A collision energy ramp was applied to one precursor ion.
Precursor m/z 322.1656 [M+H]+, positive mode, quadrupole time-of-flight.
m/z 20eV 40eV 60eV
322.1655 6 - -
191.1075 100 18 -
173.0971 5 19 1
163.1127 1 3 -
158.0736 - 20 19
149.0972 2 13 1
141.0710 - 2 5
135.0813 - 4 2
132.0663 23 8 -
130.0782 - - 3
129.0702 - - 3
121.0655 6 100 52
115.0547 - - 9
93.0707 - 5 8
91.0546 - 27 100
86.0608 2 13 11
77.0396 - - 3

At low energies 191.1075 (C12H15O2+) dominates the spectrum; 91.0546 (C7H7+) does so at high energies.
Question: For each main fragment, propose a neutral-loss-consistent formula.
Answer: 191.1075 C12H15O2+; 173.0971 C12H13O+; 158.0736 C11H10O+; 149.0972 C10H13O+; 132.0663 C5H10NO3+; 121.0655 C8H9O+; 91.0546 C7H7+; 86.0608 C4H8NO+
Question: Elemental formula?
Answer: C17H23NO5
Question: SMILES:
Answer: COc1ccccc1CC(C)CC(=O)N1CCOCC1C(=O)O
